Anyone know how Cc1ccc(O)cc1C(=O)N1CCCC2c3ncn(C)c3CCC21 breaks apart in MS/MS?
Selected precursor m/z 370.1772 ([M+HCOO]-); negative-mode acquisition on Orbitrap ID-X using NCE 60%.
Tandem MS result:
44.9977 (100) 107.0496 (8)[C7H7O-] 322.1552 (2) 324.1708 (10)[C19H22N3O2-]
